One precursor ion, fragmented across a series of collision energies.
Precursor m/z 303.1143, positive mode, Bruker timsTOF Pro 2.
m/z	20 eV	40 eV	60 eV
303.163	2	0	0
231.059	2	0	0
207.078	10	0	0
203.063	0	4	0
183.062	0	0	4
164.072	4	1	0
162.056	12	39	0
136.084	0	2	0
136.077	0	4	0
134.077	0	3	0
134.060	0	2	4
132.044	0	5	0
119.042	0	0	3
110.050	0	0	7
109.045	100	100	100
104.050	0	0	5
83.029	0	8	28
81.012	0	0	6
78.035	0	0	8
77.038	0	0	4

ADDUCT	[M+H]+
FRAGMENTS	207.078 C10H11N2O3+; 109.045 C7H6F+
FORMULA	C16H15FN2O3
SMILES	N(C(=O)C(=O)NCc1ccc(F)cc1)c1ccc(OC)cc1
